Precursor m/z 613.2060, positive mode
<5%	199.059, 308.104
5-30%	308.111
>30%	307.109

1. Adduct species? [2M+H]+
2. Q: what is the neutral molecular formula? C18H14N2O3
3. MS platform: Bruker timsTOF Pro 2
4. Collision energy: 40 eV
5. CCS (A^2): 281.7
